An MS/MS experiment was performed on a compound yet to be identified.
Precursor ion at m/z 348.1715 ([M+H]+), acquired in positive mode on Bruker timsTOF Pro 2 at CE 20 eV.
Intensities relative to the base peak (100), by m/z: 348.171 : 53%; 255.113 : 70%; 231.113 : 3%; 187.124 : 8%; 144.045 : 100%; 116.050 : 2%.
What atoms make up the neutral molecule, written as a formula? C21H21N3O2. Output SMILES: O=C(Nc1ccccc1)C1CCCN(C(=O)c2cc3ccccn3c2)C1. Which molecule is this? 1-(indolizine-2-carbonyl)-N-phenylpiperidine-3-carboxamide.
